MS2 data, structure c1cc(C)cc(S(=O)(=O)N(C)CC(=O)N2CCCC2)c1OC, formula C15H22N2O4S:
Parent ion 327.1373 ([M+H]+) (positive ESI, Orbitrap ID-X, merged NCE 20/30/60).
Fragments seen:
TALL (> 30 %): 91.0538, 93.0695, 185.0267, 203.0372, 205.0642, 228.0690, 327.1376 | MEDIUM (5–30 %): 77.0382, 95.0487, 109.0644, 119.0599, 137.0594
